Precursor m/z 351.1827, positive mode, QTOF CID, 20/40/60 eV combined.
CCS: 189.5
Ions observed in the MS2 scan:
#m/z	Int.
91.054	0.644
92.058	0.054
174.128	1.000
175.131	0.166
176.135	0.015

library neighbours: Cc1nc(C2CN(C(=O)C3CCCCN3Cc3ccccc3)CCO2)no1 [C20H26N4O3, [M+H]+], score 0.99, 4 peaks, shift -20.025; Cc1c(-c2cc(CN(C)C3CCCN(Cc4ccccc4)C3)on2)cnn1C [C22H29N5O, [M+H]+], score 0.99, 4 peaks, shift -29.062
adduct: [M+H]+
candidate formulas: C16H30O6S (-2.5 ppm), C20H22N4O2 (+3.3 ppm), C18H32Cl2O2 (-7.2 ppm); 43 CHNOPSFCl formulas within 10 ppm
formula: C20H22N4O2
fragments: 174.128 C12H16N+, 91.054 C7H7+
rdbe: 12
groups: methoxy, tertiary amine, benzene ring, pyridine, piperidine
smiles: COc1cc(-c2noc(C3CCCCN3Cc3ccccc3)n2)ccn1
